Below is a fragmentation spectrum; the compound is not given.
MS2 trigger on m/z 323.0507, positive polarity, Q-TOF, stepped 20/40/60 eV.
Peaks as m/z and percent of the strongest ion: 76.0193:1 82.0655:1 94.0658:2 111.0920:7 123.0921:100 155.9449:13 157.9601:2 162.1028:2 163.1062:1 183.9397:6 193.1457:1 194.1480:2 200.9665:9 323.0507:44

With [M+H]+ as the ion type, we get M = 323.0507 - 1.0073 = 322.0434.
Allowing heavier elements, C13H15BrN4O fits at +1.6 ppm (RDBE 8).
My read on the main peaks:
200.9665 C6H6BrN2O+, loss of C7H10N2
183.9397 C6H3BrNO+, loss of C7H13N3
155.9449 C5H3BrN+, loss of C8H13N3O
123.0921 C7H11N2+, loss of C6H5BrN2O
111.0920 C6H11N2+, loss of C7H5BrN2O
Formula C13H15BrN4O - structure Cc1nn(C)c(C)c1CNC(=O)c1cncc(Br)c1.
